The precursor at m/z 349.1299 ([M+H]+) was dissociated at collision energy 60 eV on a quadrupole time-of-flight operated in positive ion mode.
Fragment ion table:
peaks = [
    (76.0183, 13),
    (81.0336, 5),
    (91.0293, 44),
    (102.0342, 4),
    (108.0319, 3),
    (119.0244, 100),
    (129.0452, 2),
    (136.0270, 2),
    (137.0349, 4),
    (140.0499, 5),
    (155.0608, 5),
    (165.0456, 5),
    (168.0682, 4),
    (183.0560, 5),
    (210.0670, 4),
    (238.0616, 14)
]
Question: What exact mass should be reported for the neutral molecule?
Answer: 348.1222
Question: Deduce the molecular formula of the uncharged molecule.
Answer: C19H16N4O3
Question: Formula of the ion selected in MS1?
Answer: C19H17N4O3+
Question: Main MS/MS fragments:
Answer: 238.0616 C13H8N3O2+; 140.0499 C10H6N+; 119.0244 C6H3N2O+; 91.0293 C5H3N2+; 76.0183 C5H2N+
Question: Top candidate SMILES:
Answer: CN(Cc1ccco1)C(=O)Nc1ccc(Oc2cccc(C#N)c2)nc1
